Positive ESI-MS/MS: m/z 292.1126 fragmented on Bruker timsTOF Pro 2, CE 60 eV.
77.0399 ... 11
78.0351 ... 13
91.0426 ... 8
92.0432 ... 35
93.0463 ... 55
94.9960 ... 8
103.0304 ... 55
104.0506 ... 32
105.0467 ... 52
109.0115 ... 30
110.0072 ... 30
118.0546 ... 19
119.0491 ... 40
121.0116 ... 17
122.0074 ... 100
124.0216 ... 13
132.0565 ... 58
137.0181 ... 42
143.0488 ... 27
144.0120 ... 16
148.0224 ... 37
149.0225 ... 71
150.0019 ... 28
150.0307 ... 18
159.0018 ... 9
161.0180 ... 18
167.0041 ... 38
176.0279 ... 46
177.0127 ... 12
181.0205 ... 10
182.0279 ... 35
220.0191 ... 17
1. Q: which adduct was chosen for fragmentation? [M+H]+
2. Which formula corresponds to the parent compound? C14H17N3O2S
3. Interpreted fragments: 176.0279 C8H6N3S+, 122.0074 C6H4NS+, 93.0463 C5H5N2+
4. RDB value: 8
5. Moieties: ester; methoxy; pyrazole; thiazole
6. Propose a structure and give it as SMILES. COC(=O)c1cnc(C=Cc2cnn(C(C)(C)C)c2)s1
